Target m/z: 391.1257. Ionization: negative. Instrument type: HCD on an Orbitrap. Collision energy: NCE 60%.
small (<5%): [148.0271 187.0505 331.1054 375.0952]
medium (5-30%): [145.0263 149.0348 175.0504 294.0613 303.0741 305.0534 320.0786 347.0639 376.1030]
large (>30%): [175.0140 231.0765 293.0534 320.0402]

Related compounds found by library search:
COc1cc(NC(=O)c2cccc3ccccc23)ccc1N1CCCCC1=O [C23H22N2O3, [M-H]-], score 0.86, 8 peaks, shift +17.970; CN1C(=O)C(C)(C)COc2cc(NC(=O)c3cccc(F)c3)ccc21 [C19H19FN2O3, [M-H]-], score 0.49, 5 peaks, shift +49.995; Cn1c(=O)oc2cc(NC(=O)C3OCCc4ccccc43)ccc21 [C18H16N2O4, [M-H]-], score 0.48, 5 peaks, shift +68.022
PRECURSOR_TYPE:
[M-H]-
Formulas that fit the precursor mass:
C13H16F4N8O2 (-0.7 ppm), C16H23F6O2P (-2.6 ppm), C14H21FN4O8 (-3.5 ppm), C20H19F3N2O3 (-4.6 ppm); 75 CHNOPSFCl formulas within 5 ppm
From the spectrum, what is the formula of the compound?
C20H19F3N2O3
Identify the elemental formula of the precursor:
C20H18F3N2O3-
What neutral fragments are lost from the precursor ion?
CH3 (a methyl radical) to 376.1030
Suggested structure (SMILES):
COc1ccc(NC(=O)c2cccc(C(F)(F)F)c2)cc1N1CCCCC1=O
